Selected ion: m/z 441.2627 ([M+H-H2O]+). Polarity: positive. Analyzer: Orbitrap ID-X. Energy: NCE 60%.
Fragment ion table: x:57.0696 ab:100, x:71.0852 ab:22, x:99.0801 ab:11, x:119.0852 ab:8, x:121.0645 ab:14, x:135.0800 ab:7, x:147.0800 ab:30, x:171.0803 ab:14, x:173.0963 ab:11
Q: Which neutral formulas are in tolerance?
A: C27H38O6 (-1.9 ppm), C23H34F4N4O (-1.9 ppm), C20H35F5N4O2 (-4.4 ppm); 54 CHNOPSFCl formulas within 5 ppm
Q: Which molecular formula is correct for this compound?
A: C27H38O6
Q: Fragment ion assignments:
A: 147.0800 C10H11O+, 71.0852 C5H11+, 57.0696 C4H9+
Q: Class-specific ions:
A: 57.0696 = butyl cation
Q: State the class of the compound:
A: Lipids and lipid-like molecules > Steroids and steroid derivatives > Pregnane steroids
Q: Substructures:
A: ester, ketone, alcohol, steroid-type tetracycle
Q: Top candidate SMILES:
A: C12C(O)CC3(C)C(CCC3(O)C(=O)COC(=O)CC(C)(C)C)C1CCC1=CC(=O)C=CC12C
Q: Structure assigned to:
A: prednisolone tebutate
